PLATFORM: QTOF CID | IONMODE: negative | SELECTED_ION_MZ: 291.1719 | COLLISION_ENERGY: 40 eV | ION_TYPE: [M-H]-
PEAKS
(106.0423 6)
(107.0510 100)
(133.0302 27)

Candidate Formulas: C16H24N2O3 (+1.7 ppm), C14H29O4P (-4.0 ppm), C10H25N6O2P (+5.2 ppm), C9H21FN8O2 (+6.9 ppm); 13 CHNOPSFCl formulas within 10 ppm
Formula: C16H24N2O3
Fragments: 133.0302 C8H5O2-; 107.0510 C7H7O-; 106.0423 C7H6O-
Rdbe: 6
Groups: amide; phenol; tertiary amine; benzene ring; morpholine
Smiles: CC(CNC(=O)Cc1ccccc1O)CN1CCOCC1
